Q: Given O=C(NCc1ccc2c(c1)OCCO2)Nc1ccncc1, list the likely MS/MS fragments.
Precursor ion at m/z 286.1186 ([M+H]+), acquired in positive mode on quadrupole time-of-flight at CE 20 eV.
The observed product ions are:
95.061,100 (C5H7N2+)
286.119,29 (C15H16N3O3+)
121.040,15 (C6H5N2O+)
149.060,7 (C9H9O2+)
CCS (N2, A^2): 170.4
